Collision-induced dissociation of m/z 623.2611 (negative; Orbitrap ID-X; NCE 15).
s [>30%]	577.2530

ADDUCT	[M+HCOO]-
FORMULA	C32H38N2O8
NEUTRAL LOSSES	CH2O2 (formic acid from the adduct) to 577.2530
CLASS	Alkaloids and derivatives / Yohimbine alkaloids
SMILES	COC(=O)C1C2CC3c4[nH]c5ccccc5c4CCN3CC2CC(OC(=O)c2cc(OC)c(OC)c(OC)c2)C1OC
NAME	Deserpidine
MAIN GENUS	Rauvolfia
